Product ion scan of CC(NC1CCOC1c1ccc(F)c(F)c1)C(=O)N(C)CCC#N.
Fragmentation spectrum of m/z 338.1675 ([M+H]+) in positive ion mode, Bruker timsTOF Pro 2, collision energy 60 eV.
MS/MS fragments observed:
101.020 | 3%; 113.020 | 3% = C6H3F2+; 127.036 | 100% = C7H5F2+; 133.045 | 6%; 141.016 | 4% = C7H3F2O+; 145.045 | 3% = C10H6F+; 151.036 | 3% = C9H5F2+; 153.051 | 4% = C9H7F2+; 154.049 | 3%; 155.054 | 3% = C8H7F2N+; 164.044 | 4%
Collision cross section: 176.8
